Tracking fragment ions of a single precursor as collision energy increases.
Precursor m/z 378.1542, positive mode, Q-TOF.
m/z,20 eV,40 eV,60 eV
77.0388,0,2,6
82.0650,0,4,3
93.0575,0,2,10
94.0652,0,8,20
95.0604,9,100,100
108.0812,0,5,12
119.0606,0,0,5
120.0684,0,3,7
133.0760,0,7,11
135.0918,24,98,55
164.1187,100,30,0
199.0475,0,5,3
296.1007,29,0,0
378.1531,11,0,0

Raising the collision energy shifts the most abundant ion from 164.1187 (C9H14N3+) to 95.0604 (C5H7N2+).
Give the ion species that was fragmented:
[M+H]+
MS2 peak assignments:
296.1007 C14H13F3N3O+, 164.1187 C9H14N3+, 135.0918 C8H11N2+, 133.0760 C8H9N2+, 108.0812 C7H10N+, 95.0604 C5H7N2+, 94.0652 C6H8N+
So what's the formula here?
C18H18F3N5O
Connectivity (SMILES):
Cn1cc(C2CCCN2Cc2nc(-c3cccc(C(F)(F)F)c3)no2)cn1
